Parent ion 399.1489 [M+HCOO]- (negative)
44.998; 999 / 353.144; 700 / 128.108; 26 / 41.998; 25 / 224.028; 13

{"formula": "C18H24ClFN2O2", "precursor_ion": "C19H25ClFN2O4-", "fragments": "353.144 C18H23ClFN2O2-", "diagnostic_ions": "41.998 = cyanate", "smiles": "CN(CC1(O)CCCC1)C(=O)NC1CC(c2ccc(F)c(Cl)c2)C1", "instrument": "Orbitrap ID-X", "collision_energy": "20% (normalized)"}
